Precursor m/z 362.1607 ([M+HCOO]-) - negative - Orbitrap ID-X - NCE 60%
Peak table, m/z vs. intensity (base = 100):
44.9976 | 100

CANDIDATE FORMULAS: C16H25F2NOS (0.0 ppm), C18H23NO4 (-0.7 ppm), C13H26F3NO2S (-3.6 ppm); 17 CHNOPSFCl formulas within 5 ppm
FORMULA: C18H23NO4
PRECURSOR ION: C19H24NO6-
SMILES: COc1ccc(CCN2C(=O)C3=C(CCCC3)C2O)cc1OC
